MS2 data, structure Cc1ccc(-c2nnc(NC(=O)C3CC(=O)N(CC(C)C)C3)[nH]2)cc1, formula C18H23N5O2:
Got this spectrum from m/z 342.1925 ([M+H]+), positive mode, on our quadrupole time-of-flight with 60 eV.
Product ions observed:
175.0984 (1.00) (C9H11N4+)
211.0989 (0.59) (C12H11N4+)
187.0985 (0.18) (C10H11N4+)
133.0768 (0.15)
201.0775 (0.12) (C10H9N4O+)
185.0827 (0.12) (C10H9N4+)
158.0719 (0.09) (C9H8N3+)
117.0577 (0.08)
